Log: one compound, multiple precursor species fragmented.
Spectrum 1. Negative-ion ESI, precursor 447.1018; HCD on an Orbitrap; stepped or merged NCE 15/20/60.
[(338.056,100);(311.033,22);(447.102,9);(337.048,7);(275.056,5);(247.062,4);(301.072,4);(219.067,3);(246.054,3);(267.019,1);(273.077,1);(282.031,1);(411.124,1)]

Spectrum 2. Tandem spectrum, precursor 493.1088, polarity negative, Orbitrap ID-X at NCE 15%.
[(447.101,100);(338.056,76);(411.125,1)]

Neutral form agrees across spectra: 448.1091 from 447.1018 as [M-H]-; 448.1106 from 493.1088 as [M+HCOO]-.
Formula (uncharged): C24H18ClFN4O2
Determine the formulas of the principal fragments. from the [M-H]- precursor, 338.056 C17H11ClN4O2-; 337.048 C17H10ClN4O2-; 311.033 C15H8ClN4O2-; 275.056 C15H7N4O2-; 247.062 C14H7N4O-
What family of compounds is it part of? Organoheterocyclic compounds > Diazanaphthalenes > Benzodiazines
Best-matching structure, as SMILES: c1(Nc2ncnc3ccc(NC(=O)C=C)cc23)ccc(OCc2cccc(F)c2)c(Cl)c1
What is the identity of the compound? Allitinib
